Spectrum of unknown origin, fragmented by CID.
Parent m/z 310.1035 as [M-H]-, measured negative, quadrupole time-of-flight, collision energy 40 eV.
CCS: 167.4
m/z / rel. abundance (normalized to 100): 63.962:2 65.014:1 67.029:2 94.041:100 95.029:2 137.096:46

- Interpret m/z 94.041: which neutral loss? C10H13FO2S
- Formula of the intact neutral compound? C14H18FN3O2S
- In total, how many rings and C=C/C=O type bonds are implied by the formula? 7
- Substructures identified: sulfonamide; benzene ring; pyrazole; aryl fluoride
- Structure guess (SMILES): CC(C)Cn1nccc1NS(=O)(=O)Cc1cccc(F)c1
